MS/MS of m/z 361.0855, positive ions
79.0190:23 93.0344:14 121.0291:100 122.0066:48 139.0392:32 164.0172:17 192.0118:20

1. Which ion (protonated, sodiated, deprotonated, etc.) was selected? [M+H]+
2. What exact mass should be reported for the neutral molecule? 360.0780
3. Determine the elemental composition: C17H16N2O5S
4. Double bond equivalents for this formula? 11
5. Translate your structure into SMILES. Cc1oc(CN(C)C(=O)c2ccc3c(c2)NC(=O)CS3)cc1C(=O)O
6. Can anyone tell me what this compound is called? 2-methyl-5-{[N-methyl-1-(3-oxo-3,4-dihydro-2H-1,4-benzothiazin-6-yl)formamido]methyl}furan-3-carboxylic acid
7. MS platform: Bruker timsTOF Pro 2
8. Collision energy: 60 eV
9. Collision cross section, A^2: 190.5
